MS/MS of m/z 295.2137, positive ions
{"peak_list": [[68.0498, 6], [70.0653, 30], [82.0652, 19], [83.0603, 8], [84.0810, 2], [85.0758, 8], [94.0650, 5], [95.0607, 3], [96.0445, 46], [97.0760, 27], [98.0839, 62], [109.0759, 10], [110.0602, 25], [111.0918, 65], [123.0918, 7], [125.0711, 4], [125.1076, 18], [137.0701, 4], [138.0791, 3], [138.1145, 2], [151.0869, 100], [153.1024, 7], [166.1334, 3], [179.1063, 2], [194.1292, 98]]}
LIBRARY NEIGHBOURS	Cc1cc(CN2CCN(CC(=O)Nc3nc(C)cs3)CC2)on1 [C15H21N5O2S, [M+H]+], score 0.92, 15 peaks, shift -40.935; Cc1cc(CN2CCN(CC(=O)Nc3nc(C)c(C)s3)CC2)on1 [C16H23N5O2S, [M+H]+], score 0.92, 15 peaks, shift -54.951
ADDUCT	[M+H]+
NEUTRAL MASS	294.2056
FORMULA	C15H26N4O2
PRECURSOR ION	C15H27N4O2+
SMILES	Cc1cc(CN2CCN(CCC(=O)NC(C)C)CC2)on1
NAME	3-{4-[(3-methyl-1,2-oxazol-5-yl)methyl]piperazin-1-yl}-N-(propan-2-yl)propanamide
INSTRUMENT	Bruker timsTOF Pro 2
COLLISION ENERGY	40 eV
CCS	178.3
